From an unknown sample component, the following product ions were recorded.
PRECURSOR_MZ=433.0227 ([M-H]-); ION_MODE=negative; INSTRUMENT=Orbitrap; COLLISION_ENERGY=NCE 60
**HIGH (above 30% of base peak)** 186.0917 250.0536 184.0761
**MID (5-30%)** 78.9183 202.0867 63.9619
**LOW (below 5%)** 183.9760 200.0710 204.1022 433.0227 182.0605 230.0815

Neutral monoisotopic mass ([M-H]-): 433.0227 + 1.0073 = 434.0300 Da
The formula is C19H19BrN2O3S (0.0 ppm, RDBE 11).
Product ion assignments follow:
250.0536 C12H12NO3S-, loss of C7H6BrN
186.0917 C12H12NO-, loss of C7H6BrNO2S
184.0761 C12H10NO-, loss of C7H8BrNO2S
78.9183 Br-, loss of C19H18N2O3S; bromide
63.9619 O2S-, loss of C19H18BrN2O
Each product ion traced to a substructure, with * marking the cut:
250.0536 *S(=O)(=O)c1cc2c3c(c1)CCC(=O)N3CCC2
186.0917 *c1cc2c3c(c1)CCC(=O)N3CCC2
184.0761 *c1cc2c3c(c1)CCC(=O)N3CCC2
The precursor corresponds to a C19H19BrN2O3S species with structure O=C1CCc2cc(S(=O)(=O)Nc3ccc(Br)cc3C)cc3c2N1CCC3.
